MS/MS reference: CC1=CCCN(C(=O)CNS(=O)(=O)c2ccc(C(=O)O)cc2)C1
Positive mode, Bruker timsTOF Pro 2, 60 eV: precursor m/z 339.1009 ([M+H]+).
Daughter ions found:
65.039:18 75.023:11 79.055:27 81.070:20 93.034:18 103.018:15 121.029:100 149.035:22
